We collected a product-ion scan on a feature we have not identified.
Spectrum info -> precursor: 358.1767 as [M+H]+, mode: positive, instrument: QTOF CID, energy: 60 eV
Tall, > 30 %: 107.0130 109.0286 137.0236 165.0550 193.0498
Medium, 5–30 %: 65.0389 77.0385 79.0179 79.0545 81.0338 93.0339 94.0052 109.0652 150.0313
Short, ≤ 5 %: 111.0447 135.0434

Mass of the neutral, [M+H]+ basis: 358.1767 - 1.0073 = 357.1694 Da
Only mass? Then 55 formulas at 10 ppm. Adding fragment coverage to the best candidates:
C12H23N9O2S -0.3 ppm, 100%
C19H23N3O4 +1.6 ppm, 100%
C16H24FN3O5 -1.6 ppm, 100%
C17H25F2N3OS +2.2 ppm, 100%
C17H28NO5P -3.0 ppm, 100%
Fragment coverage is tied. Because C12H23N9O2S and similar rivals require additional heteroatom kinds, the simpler C19H23N3O4 is chosen (+1.6 ppm; RDBE 10).
With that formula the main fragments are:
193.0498 C10H9O4+, loss of C9H15N3
165.0550 C9H9O3+, loss of C10H15N3O
137.0236 C7H5O3+, loss of C12H19N3O
109.0652 C7H9O+, loss of C12H15N3O3
109.0286 C6H5O2+, loss of C13H19N3O2
107.0130 C6H3O2+, loss of C13H21N3O2
81.0338 C5H5O+, loss of C14H19N3O3
79.0545 C6H7+, loss of C13H17N3O4
77.0385 C6H5+, loss of C13H19N3O4; phenyl
Rough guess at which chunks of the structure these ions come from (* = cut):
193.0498 *C(=O)c1cc(OC)c2c(c1)OCCO2
165.0550 *c1cc(OC)c2c(c1)OCCO2
The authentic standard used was 4-[(1H-imidazol-2-yl)methyl]-1-(8-methoxy-2,3-dihydro-1,4-benzodioxine-6-carbonyl)piperidine, C19H23N3O4, SMILES COc1cc(C(=O)N2CCC(Cc3ncc[nH]3)CC2)cc2c1OCCO2.
